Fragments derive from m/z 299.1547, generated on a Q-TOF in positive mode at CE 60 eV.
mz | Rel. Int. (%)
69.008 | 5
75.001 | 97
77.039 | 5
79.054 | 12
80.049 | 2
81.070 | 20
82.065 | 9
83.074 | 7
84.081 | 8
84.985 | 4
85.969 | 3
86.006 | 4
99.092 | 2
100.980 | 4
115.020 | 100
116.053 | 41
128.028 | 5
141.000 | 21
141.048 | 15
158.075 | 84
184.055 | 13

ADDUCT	[M+H]+
FORMULA	C13H22N4O2S
SMILES	O=C(Nc1nnc(CCCC)s1)NC1(CO)CCCC1
